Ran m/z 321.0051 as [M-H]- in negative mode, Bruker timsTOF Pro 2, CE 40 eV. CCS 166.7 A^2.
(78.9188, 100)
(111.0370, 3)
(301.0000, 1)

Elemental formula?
C14H12BrFN2O
Substructures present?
amide; benzene ring; pyridine; aryl fluoride; aryl bromide
SMILES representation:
N(C(=O)C(C)c1ccc(Br)cc1)c1ccncc1F
